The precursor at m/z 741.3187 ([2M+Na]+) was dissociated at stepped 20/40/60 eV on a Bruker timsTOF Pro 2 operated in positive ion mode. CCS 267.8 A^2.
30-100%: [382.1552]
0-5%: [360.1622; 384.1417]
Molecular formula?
C19H22FN3O3
